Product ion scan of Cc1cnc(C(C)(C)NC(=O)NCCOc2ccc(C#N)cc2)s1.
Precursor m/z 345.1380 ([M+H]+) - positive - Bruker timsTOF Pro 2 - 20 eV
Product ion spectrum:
140.0532 100 C7H10NS+
142.0487 4
157.0796 9 C7H13N2S+
183.0589 9 C8H11N2OS+
345.1385 2 C17H21N4O2S+
